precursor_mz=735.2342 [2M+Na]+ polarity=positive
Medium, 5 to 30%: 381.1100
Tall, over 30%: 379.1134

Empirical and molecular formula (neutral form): C16H24N2O3S2. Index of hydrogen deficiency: 6. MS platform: Bruker timsTOF Pro 2. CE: 40 eV. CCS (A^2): 269.3.
